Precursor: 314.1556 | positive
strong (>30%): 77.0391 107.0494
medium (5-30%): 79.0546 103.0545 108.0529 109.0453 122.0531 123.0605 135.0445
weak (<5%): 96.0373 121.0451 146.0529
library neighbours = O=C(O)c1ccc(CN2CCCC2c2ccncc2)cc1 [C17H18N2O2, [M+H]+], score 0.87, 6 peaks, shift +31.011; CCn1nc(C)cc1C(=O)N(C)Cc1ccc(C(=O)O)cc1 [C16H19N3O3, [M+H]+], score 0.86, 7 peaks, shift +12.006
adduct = [M+H]+
neutral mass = 313.1478
candidate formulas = C19H20FNO2 (+1.6 ppm), C9H21F2N7OS (-4.2 ppm), C13H22F3NO4 (-5.7 ppm), C12H17F2N7O (+6.6 ppm); 29 CHNOPSFCl formulas within 10 ppm
formula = C19H20FNO2
fragments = 107.0494 C7H7O+, 103.0545 C8H7+, 77.0391 C6H5+
smiles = O=C(O)c1ccc(CN(CCc2ccc(F)cc2)C2CC2)cc1
name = 4-({cyclopropyl[2-(4-fluorophenyl)ethyl]amino}methyl)benzoic acid
instrument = Bruker timsTOF Pro 2
collision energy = 60 eV
ccs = 172.5
